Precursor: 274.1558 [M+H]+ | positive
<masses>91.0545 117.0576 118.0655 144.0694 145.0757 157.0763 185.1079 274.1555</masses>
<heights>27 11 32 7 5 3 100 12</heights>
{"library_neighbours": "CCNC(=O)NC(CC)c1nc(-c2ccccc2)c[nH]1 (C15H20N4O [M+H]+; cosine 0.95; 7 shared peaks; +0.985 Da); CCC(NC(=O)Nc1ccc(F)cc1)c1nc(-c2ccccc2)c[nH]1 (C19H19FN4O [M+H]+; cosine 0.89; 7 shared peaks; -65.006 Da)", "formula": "C15H19N3O2", "rdbe": "8", "smiles": "COCC(=O)NC(CC)c1nc(-c2ccccc2)c[nH]1", "instrument": "Bruker timsTOF Pro 2", "collision_energy": "stepped 20/40/60 eV", "ccs": "168.0"}
